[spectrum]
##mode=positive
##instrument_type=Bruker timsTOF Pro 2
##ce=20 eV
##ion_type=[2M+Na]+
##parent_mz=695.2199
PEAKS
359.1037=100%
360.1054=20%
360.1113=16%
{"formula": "C16H18ClFN4O"}
